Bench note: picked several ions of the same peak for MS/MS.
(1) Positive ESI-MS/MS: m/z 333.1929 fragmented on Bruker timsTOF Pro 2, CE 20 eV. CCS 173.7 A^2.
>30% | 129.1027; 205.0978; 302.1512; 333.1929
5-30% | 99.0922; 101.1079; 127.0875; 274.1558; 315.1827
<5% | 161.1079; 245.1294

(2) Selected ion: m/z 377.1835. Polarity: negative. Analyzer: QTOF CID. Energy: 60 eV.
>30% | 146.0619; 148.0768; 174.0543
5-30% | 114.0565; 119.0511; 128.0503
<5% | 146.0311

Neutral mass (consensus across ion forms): 332.1856 from 333.1929 as [M+H]+; 332.1853 from 377.1835 as [M+HCOO]-
Q: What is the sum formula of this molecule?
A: C17H24N4O3
Q: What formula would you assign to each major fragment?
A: from the [M+H]+ precursor, 315.1827 C17H23N4O2+; 302.1512 C16H20N3O3+; 205.0978 C11H13N2O2+; 129.1027 C6H13N2O+; 127.0875 C6H11N2O+
Q: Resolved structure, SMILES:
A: CNC(=O)c1cccc(CCNC(=O)N2CC(=O)N(C)C(C)C2)c1
Q: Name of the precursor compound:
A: 3,4-dimethyl-N-{2-[3-(methylcarbamoyl)phenyl]ethyl}-5-oxopiperazine-1-carboxamide
